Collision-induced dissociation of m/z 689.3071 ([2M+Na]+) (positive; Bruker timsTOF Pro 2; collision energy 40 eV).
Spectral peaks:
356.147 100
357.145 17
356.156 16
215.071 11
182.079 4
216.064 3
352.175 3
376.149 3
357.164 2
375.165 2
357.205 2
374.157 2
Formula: C18H23NO5
Smiles: O=C(O)CN(C(=O)Cc1ccc2c(c1)CCCO2)C1CCOCC1
Name: 2-[2-(3,4-dihydro-2H-1-benzopyran-6-yl)-N-(oxan-4-yl)acetamido]acetic acid
